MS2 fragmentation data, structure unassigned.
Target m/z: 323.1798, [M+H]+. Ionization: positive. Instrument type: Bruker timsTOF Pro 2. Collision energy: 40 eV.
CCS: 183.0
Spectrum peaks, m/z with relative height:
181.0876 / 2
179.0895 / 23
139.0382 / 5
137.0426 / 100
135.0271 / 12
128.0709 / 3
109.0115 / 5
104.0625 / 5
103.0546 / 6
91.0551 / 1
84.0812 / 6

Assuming [M+H]+, subtracting the adduct gives 323.1798 - 1.0073 = 322.1725 Da for the neutral.
Elemental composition C17H26N2O2S (+3.2 ppm, RDBE 6), picked from 28 formulas within 10 ppm.
Identify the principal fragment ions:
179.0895 C11H15S+, loss of C6H12N2O2
137.0426 C8H9S+, loss of C9H18N2O2
135.0271 C8H7S+, loss of C9H20N2O2
109.0115 C6H5S+, loss of C11H22N2O2
104.0625 C8H8+, loss of C9H19N2O2S
103.0546 C8H7+, loss of C9H20N2O2S
84.0812 C5H10N+, loss of C12H17NO2S; tetrahydropyridinium (piperidine type)
Identified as CC(C)Sc1ccc(C(C)NC(=O)N2CCCC(O)C2)cc1 (molecular formula C17H26N2O2S).
